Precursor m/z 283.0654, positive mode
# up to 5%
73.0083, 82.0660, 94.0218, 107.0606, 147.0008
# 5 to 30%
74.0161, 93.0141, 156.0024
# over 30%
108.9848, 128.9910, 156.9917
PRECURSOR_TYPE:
[M+H]+
Neutral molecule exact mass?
282.0571
What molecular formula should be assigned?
C13H12ClFN2O2
Main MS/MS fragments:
156.0024 C7H4ClFN+, 128.9910 C6H3ClF+, 94.0218 C6H3F+, 93.0141 C6H2F+
Interpret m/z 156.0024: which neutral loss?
C6H9NO2
Ring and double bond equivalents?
8
Groups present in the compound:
amide; benzene ring; aryl fluoride; aryl chloride
In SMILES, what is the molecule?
Cc1noc(C)c1CNC(=O)c1ccc(Cl)c(F)c1
MS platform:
Bruker timsTOF Pro 2
CE:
60 eV
CCS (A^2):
166.0
